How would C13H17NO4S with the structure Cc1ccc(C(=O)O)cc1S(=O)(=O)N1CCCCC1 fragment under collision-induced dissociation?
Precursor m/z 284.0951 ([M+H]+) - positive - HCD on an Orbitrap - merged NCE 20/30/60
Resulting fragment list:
56.049 7 C3H6N+ | 65.038 14 C5H5+ | 70.065 7 C4H8N+ | 84.080 100 C5H10N+ | 85.088 44 C5H11N+ | 107.049 11 C7H7O+ | 135.044 5 C8H7O2+ | 153.054 4 | 284.095 58 C13H18NO4S+
